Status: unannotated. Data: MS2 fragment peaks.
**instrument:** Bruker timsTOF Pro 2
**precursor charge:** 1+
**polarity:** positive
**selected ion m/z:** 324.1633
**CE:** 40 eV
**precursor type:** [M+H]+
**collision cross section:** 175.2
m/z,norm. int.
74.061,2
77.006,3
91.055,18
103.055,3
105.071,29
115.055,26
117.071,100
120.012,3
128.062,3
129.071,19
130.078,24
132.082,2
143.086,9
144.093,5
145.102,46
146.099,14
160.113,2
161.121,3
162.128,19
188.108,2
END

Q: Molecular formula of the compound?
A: C17H25NO3S
Q: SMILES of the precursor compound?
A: Cc1ccccc1C1(CNC(=O)C(C)S(=O)(=O)C(C)C)CC1
